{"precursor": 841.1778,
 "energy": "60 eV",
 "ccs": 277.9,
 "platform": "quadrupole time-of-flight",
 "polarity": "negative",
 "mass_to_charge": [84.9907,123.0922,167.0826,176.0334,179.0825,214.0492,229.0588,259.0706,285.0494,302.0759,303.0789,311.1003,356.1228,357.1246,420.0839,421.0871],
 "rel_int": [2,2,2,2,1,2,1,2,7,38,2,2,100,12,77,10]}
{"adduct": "[2M-H]-", "formula": "C16H18F3N3O5S", "groups": "lactam, sulfone, urea, benzene ring, trifluoromethyl", "smiles": "O=C(NCC1CS(=O)(=O)C1)NC1CCN(c2cccc(OC(F)(F)F)c2)C1=O", "name": "3-[(1,1-dioxo-1lambda6-thietan-3-yl)methyl]-1-{2-oxo-1-[3-(trifluoromethoxy)phenyl]pyrrolidin-3-yl}urea"}
